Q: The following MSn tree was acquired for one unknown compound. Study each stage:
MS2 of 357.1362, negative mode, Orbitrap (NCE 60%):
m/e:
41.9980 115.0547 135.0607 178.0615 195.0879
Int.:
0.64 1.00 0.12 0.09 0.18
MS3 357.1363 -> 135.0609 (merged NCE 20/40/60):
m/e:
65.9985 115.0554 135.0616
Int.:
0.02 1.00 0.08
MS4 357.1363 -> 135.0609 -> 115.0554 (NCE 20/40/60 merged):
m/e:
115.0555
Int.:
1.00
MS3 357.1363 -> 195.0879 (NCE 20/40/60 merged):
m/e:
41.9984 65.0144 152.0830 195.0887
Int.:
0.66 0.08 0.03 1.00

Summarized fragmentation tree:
C18H18FN4O3- -(C9H10N4O3)-> C9H8F- -(FH)-> C9H7-
C18H18FN4O3- -(C10H7FO)-> C8H11N4O2-
- Name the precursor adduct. [M-H]-
- Proposed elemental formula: C18H19FN4O3
- Which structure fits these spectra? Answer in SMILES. O=C(CC=Cc1ccccc1F)NC1CCN(c2cc(=O)[nH]c(=O)[nH]2)C1
- Proposed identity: N-[(3S)-1-(2,6-dioxo-1,2,3,6-tetrahydropyrimidin-4-yl)pyrrolidin-3-yl]-4-(2-fluorophenyl)but-3-enamide
